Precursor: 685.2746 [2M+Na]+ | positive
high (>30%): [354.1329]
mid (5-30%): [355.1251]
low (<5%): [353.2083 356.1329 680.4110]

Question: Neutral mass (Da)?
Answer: 331.1433
Question: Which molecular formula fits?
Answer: C19H17N5O
Question: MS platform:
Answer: Bruker timsTOF Pro 2
Question: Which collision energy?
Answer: 20 eV
Question: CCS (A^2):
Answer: 278.3
